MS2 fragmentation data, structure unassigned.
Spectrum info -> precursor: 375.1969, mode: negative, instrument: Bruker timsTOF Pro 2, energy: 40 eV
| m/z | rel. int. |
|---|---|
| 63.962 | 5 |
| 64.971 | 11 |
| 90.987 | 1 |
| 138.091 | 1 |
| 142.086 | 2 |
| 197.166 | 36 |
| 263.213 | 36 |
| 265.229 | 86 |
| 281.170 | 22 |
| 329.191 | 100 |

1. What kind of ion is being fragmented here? [M+HCOO]-
2. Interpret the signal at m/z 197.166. C11H21N2O-
3. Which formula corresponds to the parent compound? C16H30N2O3S
4. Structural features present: amide, sulfone, secondary amine
5. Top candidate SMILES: C1C(C)C(NC(C)C(=O)NCC2CCS(=O)(=O)C2)CC1(C)C
